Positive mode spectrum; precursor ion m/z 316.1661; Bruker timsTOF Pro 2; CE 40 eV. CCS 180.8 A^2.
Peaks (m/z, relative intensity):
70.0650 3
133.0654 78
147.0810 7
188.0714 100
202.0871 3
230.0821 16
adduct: [M+H]+
formula: C17H21N3O3
groups: amide, methoxy, primary amine, benzene ring, pyrrolidine
smiles: COc1ccc(-c2cnc(CCC(=O)N3CCC(N)C3)o2)cc1
